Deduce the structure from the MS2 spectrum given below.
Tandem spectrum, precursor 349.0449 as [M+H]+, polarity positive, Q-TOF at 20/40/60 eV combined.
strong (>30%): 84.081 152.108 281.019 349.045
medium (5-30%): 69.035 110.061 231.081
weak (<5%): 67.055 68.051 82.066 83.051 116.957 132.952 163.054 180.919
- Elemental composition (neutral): C13H17ClN2O3S2
- Give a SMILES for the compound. O=C(C1CC1)N1CCC(NS(=O)(=O)c2sccc2Cl)CC1
